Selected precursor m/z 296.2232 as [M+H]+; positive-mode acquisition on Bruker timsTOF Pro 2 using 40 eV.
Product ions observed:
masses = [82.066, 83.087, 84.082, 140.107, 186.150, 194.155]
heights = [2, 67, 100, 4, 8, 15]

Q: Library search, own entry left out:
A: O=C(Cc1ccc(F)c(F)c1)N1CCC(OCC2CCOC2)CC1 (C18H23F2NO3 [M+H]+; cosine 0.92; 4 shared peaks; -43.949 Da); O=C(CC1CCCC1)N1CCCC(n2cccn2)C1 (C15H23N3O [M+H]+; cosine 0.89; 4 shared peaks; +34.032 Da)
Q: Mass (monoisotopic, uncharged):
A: 295.2147
Q: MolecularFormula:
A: C17H29NO3
Q: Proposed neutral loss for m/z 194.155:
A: C5H10O2
Q: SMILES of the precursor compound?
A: O=C(C1CCCCC1)N1CCC(OCC2CCCO2)CC1
